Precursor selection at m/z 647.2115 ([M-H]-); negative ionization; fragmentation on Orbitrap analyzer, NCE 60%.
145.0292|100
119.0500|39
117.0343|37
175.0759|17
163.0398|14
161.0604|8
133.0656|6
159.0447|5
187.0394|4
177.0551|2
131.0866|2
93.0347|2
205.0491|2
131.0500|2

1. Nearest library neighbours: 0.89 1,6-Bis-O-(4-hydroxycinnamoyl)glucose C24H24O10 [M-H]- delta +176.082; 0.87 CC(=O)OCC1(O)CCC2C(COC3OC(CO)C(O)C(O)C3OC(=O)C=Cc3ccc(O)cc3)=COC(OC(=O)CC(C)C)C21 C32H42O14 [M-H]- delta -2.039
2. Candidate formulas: C25H37Cl2F2N10O2P (+0.6 ppm), C33H37F4N2O3PS (-1.7 ppm), C35H36O12 (-2.9 ppm), C29H42Cl2N2O10 (-4.4 ppm), C29H31F3N6O8 (+5.0 ppm); 516 CHNOPSFCl formulas within 5 ppm
3. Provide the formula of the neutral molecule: C35H36O12
4. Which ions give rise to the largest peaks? 145.0292 C9H5O2-, 119.0500 C8H7O-, 117.0343 C8H5O-
5. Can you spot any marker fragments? 163.0398 = coumarate
6. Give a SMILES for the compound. CC1CC(OC2OC(COC(=O)C=Cc3ccc(O)cc3)C(OC(=O)C=Cc3ccc(O)cc3)C(O)C2O)Cc2cc(O)cc(O)c21
7. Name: feroxin B
